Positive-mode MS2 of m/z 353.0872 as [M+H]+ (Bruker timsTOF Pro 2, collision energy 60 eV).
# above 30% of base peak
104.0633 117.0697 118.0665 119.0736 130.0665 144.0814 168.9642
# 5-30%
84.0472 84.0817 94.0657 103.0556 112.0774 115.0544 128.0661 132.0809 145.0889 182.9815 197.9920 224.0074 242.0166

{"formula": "C16H21BrN2O2", "smiles": "NC1CCCC1C(=O)N1CCOC(c2ccccc2Br)C1"}
